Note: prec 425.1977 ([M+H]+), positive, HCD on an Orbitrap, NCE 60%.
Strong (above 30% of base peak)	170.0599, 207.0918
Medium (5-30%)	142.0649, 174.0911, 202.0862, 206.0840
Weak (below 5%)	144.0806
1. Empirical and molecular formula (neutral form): C26H24N4O2
2. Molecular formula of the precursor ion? C26H25N4O2+
3. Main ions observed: 207.0918 C14H11N2+, 174.0911 C11H12NO+, 170.0599 C11H8NO+
4. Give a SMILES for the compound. COCCn1c(C(=O)NC(c2ccccc2)c2nc3ccccc3[nH]2)cc2ccccc21
